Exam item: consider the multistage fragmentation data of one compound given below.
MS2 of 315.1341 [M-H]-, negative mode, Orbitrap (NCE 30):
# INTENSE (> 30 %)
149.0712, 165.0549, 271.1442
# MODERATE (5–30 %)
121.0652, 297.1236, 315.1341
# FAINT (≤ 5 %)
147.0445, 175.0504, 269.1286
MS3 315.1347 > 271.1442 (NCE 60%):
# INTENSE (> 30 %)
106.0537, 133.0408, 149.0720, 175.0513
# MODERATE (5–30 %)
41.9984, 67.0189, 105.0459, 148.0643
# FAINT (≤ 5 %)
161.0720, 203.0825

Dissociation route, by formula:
C17H19N2O4- -(CO2)-> C16H19N2O2-
Molecular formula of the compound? C17H20N2O4. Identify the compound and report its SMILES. CC(=O)Nc1ccc(NC(=O)C2CC(C)=CCC2C(=O)O)cc1.
